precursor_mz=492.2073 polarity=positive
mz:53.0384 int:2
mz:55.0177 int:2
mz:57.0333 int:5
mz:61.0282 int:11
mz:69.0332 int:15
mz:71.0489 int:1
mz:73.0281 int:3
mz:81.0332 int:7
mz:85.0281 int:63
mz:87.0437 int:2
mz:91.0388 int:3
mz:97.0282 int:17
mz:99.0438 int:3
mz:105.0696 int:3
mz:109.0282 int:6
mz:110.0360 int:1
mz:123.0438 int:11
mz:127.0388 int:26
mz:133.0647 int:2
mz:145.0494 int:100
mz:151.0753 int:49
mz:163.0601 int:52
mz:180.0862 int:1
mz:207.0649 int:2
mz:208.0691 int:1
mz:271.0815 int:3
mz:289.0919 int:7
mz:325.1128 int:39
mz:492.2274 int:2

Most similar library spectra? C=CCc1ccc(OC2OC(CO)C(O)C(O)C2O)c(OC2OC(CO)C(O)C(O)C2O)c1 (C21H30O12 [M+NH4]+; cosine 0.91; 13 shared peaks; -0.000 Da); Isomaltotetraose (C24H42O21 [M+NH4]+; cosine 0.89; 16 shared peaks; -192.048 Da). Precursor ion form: [M+NH4]+. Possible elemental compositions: C21H30O12 (-0.5 ppm), C31H23FN2O2 (-1.9 ppm), C17H33Cl2FN6O2S (-2.5 ppm), C22H32ClFN2O4S (-4.3 ppm); 148 CHNOPSFCl formulas within 5 ppm. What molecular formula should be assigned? C21H30O12. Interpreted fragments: 325.1128 C12H21O10+; 163.0601 C6H11O5+; 151.0753 C9H11O2+; 145.0494 C6H9O4+; 127.0388 C6H7O3+; 97.0282 C5H5O2+; 85.0281 C4H5O2+; 69.0332 C4H5O+. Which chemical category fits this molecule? Organic oxygen compounds > Organooxygen compounds > Carbohydrates and carbohydrate conjugates. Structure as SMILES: C=CCc1ccc(OC2OC(COC3OC(CO)C(O)C(O)C3O)C(O)C(O)C2O)c(O)c1. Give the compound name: beta-D-Glucopyranoside, 2-hydroxy-4-(2-propen-1-yl)phenyl 6-O-beta-D-glucopyranosyl-. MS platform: Orbitrap ID-X. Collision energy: NCE 15/20/60 merged.
